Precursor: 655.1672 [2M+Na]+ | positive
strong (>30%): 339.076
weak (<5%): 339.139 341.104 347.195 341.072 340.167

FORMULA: C16H16N2O3S
INSTRUMENT: Bruker timsTOF Pro 2
COLLISION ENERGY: 20/40/60 eV combined
